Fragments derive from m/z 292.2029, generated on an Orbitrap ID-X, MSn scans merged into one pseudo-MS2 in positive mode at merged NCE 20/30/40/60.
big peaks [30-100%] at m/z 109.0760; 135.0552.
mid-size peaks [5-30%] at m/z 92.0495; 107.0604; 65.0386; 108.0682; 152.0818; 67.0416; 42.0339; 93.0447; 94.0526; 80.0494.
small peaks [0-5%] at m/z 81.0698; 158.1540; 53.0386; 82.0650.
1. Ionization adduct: [M+H]+
2. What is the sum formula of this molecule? C16H25N3O2
3. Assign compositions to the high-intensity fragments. 152.0818 C7H10N3O+, 135.0552 C7H7N2O+, 109.0760 C6H9N2+, 108.0682 C6H8N2+, 107.0604 C6H7N2+, 92.0495 C6H6N+, 67.0416 C4H5N+, 65.0386 C5H5+
4. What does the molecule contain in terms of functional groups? alcohol; urea; pyridine
5. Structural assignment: Cc1cnccc1NC(=O)NC(C)(CO)C1CCCCC1
